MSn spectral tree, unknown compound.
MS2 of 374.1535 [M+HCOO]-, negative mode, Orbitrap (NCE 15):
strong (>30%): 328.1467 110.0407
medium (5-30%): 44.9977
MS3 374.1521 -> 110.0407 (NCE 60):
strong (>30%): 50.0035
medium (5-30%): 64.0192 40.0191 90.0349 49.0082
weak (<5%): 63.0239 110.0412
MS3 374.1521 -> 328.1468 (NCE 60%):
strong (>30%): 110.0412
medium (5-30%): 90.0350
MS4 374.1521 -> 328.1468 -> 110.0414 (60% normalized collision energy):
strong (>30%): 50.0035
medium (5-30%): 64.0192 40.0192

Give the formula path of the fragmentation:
C19H21FN3O4- -(C13H16N2O4)-> C6H5FN-
C19H21FN3O4- -(CH2O2)-> C18H19FN3O2- -(C12H14N2O2)-> C6H5FN-
Q: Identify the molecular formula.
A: C18H20FN3O2
Q: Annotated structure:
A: COc1ccccc1N1CCC(NC(=O)Nc2cccc(F)c2)C1
